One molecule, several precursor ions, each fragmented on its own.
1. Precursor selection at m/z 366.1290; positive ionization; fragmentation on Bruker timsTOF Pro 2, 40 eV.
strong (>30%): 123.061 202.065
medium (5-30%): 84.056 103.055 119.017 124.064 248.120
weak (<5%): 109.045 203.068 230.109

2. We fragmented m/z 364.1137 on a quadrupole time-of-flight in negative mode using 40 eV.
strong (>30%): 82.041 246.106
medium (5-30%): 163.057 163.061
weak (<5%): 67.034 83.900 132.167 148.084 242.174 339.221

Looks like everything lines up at 365.1217 from 366.1290 as [M+H]+; 365.1210 from 364.1137 as [M-H]- neutral.
{"formula": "C17H20FN3O3S", "fragments": "from the [M-H]- precursor, 246.106 C13H13FN3O-; 163.057 C10H8FO-; 82.041 C3H4N3-", "name": "N-[1-(1,1-dioxo-1lambda6-thiolan-3-yl)-1H-pyrazol-5-yl]-3-(4-fluorophenyl)butanamide", "smiles": "CC(CC(=O)Nc1ccnn1C1CCS(=O)(=O)C1)c1ccc(F)cc1"}
